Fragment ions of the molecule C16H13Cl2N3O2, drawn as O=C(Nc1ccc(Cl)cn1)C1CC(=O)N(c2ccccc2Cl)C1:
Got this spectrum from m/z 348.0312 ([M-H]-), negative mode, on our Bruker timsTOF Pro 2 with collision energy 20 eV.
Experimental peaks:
strong (>30%): 348.031 [C16H12Cl2N3O2-] 209.012 [C9H6ClN2O2-]
medium (5-30%): 208.016 [C10H7ClNO2-] 166.006 [C8H5ClNO-]
CCS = 181.0
